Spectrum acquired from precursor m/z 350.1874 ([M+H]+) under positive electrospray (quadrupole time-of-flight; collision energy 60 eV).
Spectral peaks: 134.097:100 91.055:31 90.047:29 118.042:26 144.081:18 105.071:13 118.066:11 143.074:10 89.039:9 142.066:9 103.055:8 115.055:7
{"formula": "C21H23N3O2", "name": "3-(2,5-dihydro-1H-pyrrol-1-yl)-N-{[4-(dimethylcarbamoyl)phenyl]methyl}benzamide", "smiles": "CN(C)C(=O)c1ccc(CNC(=O)c2cccc(N3CC=CC3)c2)cc1"}
